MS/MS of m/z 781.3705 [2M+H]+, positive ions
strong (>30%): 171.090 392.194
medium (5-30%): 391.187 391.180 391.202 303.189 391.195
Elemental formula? C21H22N6O2
How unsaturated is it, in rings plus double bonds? 14
Top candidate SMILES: O=C1CN(c2ccnc(C(=O)NCc3ccc(Cn4ccnc4)cc3)c2)CCN1
Instrument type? Bruker timsTOF Pro 2
CE: 40 eV
Collision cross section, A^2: 259.5
